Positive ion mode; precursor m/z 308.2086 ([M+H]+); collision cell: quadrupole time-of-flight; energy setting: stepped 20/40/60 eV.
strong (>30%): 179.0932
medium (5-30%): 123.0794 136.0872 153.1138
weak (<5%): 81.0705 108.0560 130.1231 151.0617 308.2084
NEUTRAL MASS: 307.2008
PRECURSOR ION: C15H26N5O2+
FRAGMENTS: 179.0932 C8H11N4O+, 153.1138 C7H13N4+, 136.0872 C7H10N3+, 108.0560 C5H6N3+
FORMULA: C15H25N5O2
RDBE: 6
GROUPS: methoxy, urea
SMILES: COCC1(CNC(=O)NCCc2nnc3n2CCC3)CCC1
